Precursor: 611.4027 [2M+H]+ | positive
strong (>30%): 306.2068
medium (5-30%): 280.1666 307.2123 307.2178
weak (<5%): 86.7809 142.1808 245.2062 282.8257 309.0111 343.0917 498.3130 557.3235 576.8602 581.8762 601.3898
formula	C18H27NO3
precursor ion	C36H55N2O6+
fragments	306.2068 C18H28NO3+
instrument	Bruker timsTOF Pro 2
collision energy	40 eV
ccs	234.6
